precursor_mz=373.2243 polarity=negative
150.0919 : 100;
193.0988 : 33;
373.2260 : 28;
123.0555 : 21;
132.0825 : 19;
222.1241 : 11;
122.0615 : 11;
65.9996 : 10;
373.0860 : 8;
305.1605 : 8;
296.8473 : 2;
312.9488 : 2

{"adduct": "[M-H]-", "neutral_mass": "374.2318", "candidate_formulas": "C10H28F2N10O3 (+0.5 ppm), C20H30N4O3 (-0.6 ppm), C15H31ClN8O (+1.7 ppm), C14H32F2N4O5 (-6.7 ppm); 32 CHNOPSFCl formulas within 10 ppm", "formula": "C20H30N4O3", "precursor_ion": "C20H29N4O3-", "groups": "amide; lactam; tertiary amine; piperazine", "smiles": "Cc1onc(C2CCCC2)c1C(=O)NC1CC2CN(C(C)C)CCN2C1=O", "instrument": "Bruker timsTOF Pro 2", "collision_energy": "40 eV", "ccs": "207.2"}
